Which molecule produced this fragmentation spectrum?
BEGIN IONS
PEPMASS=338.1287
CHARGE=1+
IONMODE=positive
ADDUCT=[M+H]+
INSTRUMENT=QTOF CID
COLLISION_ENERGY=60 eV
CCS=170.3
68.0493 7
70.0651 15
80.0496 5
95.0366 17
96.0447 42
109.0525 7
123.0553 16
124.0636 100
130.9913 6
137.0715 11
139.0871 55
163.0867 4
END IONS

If [M+H]+ is correct, the neutral compound is 338.1287 - 1.0073 = 337.1214 Da.
formula_candidates=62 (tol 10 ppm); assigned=C14H19N5O3S; error=+1.7 ppm; rdbe=8
The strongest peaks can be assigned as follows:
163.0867 C9H11N2O+, loss of C5H9N3O2S
139.0871 C7H11N2O+, loss of C7H9N3O2S
137.0715 C7H9N2O+, loss of C7H11N3O2S
130.9913 C3H3N2O2S+, loss of C11H17N3O
123.0553 C6H7N2O+, loss of C8H13N3O2S
96.0447 C5H6NO+, loss of C9H14N4O2S
80.0496 C5H6N+, loss of C9H14N4O3S
70.0651 C4H8N+, loss of C10H12N4O3S; pyrrolinium (proline/pyrrolidine immonium)
68.0493 C4H6N+, loss of C10H14N4O3S
Putative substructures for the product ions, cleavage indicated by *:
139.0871 *Oc1cccnc1N(C)C
137.0715 *Oc1cccnc1N(C)C
130.9913 *S(=O)(=O)c1c[nH]cn1
96.0447 *Oc1cccnc1*
Structure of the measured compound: 3-{[(3S)-1-(1H-imidazole-4-sulfonyl)pyrrolidin-3-yl]oxy}-N,N-dimethylpyridin-2-amine, C14H19N5O3S, CN(C)c1ncccc1OC1CCN(S(=O)(=O)c2c[nH]cn2)C1.
